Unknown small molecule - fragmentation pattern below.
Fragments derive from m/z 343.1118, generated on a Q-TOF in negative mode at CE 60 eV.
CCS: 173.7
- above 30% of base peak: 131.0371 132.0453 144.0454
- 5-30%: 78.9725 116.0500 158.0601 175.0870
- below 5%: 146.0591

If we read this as [M-H]-, the neutral should be 343.1118 + 1.0073 = 344.1191 Da.
The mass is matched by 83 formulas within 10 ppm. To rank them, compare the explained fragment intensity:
C18H20N2O3S -1.1 ppm, 100%
C12H21N6O2PS +1.9 ppm, 100%
C11H17FN8O2S +3.4 ppm, 100%
C15H21FN2O4S -4.4 ppm, 100%
C10H16N8O6 -0.6 ppm, 93%
Result: C18H20N2O3S (-1.1 ppm, RDBE 10). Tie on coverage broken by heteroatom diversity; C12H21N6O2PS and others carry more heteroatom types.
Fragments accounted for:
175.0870 C10H11N2O-, loss of C8H8O2S
158.0601 C10H8NO-, loss of C8H11NO2S
144.0454 C9H6NO-, loss of C9H13NO2S
132.0453 C8H6NO-, loss of C10H13NO2S
131.0371 C8H5NO-, loss of C10H14NO2S
116.0500 C8H6N-, loss of C10H13NO3S
78.9725 HNO2S-, loss of C18H18NO
These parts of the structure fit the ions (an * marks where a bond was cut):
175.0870 *NCCN1C(=O)Cc2ccccc21
158.0601 *CCN1C(=O)Cc2ccccc21
144.0454 *CN1C(=O)Cc2ccccc21
132.0453 *N1C(=O)Cc2ccccc21
On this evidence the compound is 1-(3-methylphenyl)-N-[2-(2-oxo-2,3-dihydro-1H-indol-1-yl)ethyl]methanesulfonamide (C18H20N2O3S), SMILES Cc1cccc(CS(=O)(=O)NCCN2C(=O)Cc3ccccc32)c1.
